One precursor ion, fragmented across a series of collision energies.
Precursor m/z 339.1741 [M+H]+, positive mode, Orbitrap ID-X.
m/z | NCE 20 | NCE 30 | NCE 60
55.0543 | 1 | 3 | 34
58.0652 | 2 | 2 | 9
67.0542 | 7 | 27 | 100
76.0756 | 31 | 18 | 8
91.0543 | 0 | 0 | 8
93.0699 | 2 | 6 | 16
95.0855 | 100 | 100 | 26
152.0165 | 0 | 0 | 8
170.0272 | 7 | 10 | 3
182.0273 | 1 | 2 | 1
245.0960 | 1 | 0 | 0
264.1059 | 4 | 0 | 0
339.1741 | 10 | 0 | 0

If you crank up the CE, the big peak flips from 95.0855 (C7H11+) to 67.0542 (C5H7+).
{"fragments": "95.0855 C7H11+; 93.0699 C7H9+; 76.0756 C3H10NO+; 67.0542 C5H7+; 55.0543 C4H7+", "formula": "C17H26N2O3S", "smiles": "CN(CCO)S(=O)(=O)c1ccccc1CNC1CCC12CCC2"}
